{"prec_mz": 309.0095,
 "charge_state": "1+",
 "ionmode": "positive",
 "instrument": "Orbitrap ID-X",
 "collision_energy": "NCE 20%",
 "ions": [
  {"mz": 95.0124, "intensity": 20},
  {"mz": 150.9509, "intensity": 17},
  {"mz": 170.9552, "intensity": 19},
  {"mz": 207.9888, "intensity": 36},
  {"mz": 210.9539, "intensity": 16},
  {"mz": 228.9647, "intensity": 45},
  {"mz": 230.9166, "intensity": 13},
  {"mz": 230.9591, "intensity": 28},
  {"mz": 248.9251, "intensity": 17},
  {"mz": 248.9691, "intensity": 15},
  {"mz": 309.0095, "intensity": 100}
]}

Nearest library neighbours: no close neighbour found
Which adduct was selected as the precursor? [M+H]+
Anyone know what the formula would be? C13H9ClN2O3S
